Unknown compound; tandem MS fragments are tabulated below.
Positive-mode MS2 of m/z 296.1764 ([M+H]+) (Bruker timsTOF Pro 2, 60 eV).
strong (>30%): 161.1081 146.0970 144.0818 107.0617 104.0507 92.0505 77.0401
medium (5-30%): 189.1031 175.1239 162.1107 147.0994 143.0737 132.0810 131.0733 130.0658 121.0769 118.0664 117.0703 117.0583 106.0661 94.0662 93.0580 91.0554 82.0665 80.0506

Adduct [M+H]+ -> M = 296.1764 - 1.0073 = 295.1691 Da
formula_candidates=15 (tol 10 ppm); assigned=C18H21N3O; error=+2.2 ppm; rdbe=10
Assign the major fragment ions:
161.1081 C10H13N2+, loss of C8H9NO
146.0970 C10H12N+, loss of C8H10N2O
144.0818 C10H10N+, loss of C8H12N2O
107.0617 C6H7N2+, loss of C12H15NO
104.0507 C7H6N+, loss of C11H16N2O
The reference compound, c1ccccc1N1CCCC(N(C)Cc2ccccn2)C1=O, has the formula C18H21N3O.
